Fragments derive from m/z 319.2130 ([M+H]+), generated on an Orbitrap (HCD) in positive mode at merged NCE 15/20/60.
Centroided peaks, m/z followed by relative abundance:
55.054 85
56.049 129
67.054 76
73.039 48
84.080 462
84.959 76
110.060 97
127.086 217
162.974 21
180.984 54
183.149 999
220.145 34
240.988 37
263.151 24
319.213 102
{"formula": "C17H26N4O2", "smiles": "CC(C)(C)NC(=O)N1CCC(COc2ccc(C3CC3)nn2)C1"}
